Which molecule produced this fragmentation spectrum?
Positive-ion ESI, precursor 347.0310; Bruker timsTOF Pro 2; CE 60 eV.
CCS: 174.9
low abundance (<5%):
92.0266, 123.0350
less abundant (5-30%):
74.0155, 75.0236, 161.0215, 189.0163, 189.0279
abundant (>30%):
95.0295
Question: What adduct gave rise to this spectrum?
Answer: [M+H]+
Question: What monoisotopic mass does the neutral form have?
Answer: 346.0235
Question: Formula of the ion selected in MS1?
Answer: C13H10F3N2O4S+
Question: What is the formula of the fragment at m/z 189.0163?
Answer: C8H4F3O2+
Question: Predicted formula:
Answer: C13H9F3N2O4S
Question: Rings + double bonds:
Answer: 9
Question: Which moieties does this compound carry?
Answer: ester, amide, methoxy, benzene ring, thiazole, trifluoromethyl
Question: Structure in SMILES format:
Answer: c1(NC(=O)c2ccc(OC(F)(F)F)cc2)ncc(C(=O)OC)s1
